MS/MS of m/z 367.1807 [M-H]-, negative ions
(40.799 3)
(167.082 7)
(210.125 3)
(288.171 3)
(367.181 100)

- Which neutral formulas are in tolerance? C16H30ClFN2O4 (+0.4 ppm), C17H28N4O3S (-0.6 ppm), C11H29N8O2PS (+2.2 ppm), C25H24N2O (-2.4 ppm); 25 CHNOPSFCl formulas within 5 ppm
- What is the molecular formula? C17H28N4O3S
- Elucidated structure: CN=S1(=O)CCC2(CC1)CN(C(=O)c1nc[nH]c1C(C)(C)C)CCO2
- Which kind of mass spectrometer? Orbitrap ID-X
- Energy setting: NCE 20
